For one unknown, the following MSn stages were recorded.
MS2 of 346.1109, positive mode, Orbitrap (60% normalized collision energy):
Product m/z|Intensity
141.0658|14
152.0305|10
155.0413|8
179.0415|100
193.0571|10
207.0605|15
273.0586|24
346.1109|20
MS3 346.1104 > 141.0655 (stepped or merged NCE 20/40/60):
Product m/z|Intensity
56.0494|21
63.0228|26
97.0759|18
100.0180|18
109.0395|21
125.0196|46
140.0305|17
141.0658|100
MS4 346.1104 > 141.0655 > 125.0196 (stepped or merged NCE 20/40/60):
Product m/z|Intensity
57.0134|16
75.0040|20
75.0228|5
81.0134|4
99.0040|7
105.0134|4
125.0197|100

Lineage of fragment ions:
C16H14F2N5O2+ -(C10H5F2N3)-> C6H9N2O2+
Fragmented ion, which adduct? [M+H]+. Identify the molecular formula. C16H13F2N5O2. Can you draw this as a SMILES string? COC(=O)c1cnn(-c2cc(Nc3c(F)cccc3F)ncn2)c1C.
